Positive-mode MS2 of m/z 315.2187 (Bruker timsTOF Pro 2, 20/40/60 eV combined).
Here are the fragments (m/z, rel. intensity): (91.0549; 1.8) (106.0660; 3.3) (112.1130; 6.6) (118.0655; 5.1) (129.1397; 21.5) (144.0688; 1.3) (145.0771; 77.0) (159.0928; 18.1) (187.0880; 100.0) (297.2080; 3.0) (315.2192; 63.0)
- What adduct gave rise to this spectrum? [M+H]+
- Uncharged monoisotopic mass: 314.2107
- Report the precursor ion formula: C18H27N4O+
- The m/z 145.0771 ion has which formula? C9H9N2+
- Going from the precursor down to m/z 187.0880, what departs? C7H16N2
- MolecularFormula: C18H26N4O
- Identify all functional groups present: amide; primary amine; benzene ring; piperidine; imidazole
- Any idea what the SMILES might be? Cc1cccc2[nH]c(CCC(=O)N3CCCC(C(C)N)C3)nc12
